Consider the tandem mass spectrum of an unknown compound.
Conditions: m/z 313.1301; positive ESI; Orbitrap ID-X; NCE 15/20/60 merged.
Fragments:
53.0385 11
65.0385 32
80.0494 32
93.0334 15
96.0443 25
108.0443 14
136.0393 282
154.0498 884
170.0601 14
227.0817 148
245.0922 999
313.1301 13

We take [M+H]+, so the intact neutral weighs 313.1301 - 1.0073 = 312.1228 Da.
Against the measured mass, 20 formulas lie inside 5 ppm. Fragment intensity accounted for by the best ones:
C9H22ClN6O2P -0.7 ppm, 87%
C11H19F3N4OS -1.1 ppm, 88%
C10H22Cl2N6O -1.3 ppm, 95%
C16H16N4O3 +1.9 ppm, 100%
C11H17ClN8O +4.6 ppm, 99%
Result: C16H16N4O3 (+1.9 ppm, RDBE 11). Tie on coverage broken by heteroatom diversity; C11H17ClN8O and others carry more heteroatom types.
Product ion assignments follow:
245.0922 C13H13N2O3+, loss of C3H4N2
227.0817 C13H11N2O2+, loss of C3H6N2O
136.0393 C7H6NO2+, loss of C9H11N3O
80.0494 C5H6N+, loss of C11H11N3O3
65.0385 C5H5+, loss of C11H12N4O3
Proposed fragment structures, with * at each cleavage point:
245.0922 *C(CNC(=O)c1cccn(C)c1=O)c1ccco1
136.0393 *C(=O)c1cccn(C)c1=O
Taken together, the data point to Cn1cccc(C(=O)NCC(c2ccco2)n2cccn2)c1=O (C16H16N4O3).
